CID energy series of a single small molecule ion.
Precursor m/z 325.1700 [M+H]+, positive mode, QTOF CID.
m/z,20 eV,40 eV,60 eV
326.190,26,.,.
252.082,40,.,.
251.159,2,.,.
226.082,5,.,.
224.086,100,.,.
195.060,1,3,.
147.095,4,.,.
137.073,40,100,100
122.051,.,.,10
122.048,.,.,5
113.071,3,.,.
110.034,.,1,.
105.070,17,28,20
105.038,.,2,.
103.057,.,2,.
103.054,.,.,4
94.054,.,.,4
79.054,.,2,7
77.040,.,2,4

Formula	C15H24N4O2S
Smiles	CC(C)c1cc(C(=O)N2CSCC2C(=O)NC(C)(C)C)n[nH]1
